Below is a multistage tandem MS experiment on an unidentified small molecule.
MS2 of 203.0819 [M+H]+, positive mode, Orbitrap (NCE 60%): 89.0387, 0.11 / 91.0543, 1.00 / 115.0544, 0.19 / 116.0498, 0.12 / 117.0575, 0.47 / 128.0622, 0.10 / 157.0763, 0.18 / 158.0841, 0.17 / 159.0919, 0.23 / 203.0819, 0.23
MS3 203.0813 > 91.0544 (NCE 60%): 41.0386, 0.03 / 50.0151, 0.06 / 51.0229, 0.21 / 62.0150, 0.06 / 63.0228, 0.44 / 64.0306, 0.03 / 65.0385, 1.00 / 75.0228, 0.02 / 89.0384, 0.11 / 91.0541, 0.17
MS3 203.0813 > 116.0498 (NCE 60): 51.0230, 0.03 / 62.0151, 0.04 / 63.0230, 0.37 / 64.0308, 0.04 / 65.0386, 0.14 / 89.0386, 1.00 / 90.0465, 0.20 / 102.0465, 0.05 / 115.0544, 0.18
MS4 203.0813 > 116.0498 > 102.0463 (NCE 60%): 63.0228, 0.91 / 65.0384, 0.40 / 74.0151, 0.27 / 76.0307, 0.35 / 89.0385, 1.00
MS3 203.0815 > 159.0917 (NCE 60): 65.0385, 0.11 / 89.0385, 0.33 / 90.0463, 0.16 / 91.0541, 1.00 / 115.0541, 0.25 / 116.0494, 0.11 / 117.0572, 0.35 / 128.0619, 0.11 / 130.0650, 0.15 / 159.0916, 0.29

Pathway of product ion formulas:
C11H11N2O2+ -(CO2)-> C10H11N2+
Q: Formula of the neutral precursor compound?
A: C11H10N2O2
Q: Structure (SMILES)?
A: Cc1nnc2ccc(C(=O)O)cc2c1C
Q: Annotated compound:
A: 3,4-dimethylcinnoline-6-carboxylic acid
